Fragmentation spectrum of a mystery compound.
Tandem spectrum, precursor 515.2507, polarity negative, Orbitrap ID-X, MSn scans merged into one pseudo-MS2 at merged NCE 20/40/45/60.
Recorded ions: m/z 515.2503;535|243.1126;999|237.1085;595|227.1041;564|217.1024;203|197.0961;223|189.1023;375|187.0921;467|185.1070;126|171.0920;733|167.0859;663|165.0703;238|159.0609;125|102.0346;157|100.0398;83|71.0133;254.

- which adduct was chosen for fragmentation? [M-H]-
- Chemical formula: C29H35F3N2O3
- Record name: Siponimod
- SMILES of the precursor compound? C(C)(=NOCc1ccc(C2CCCCC2)c(C(F)(F)F)c1)c1ccc(CN2CC(C(=O)O)C2)c(CC)c1
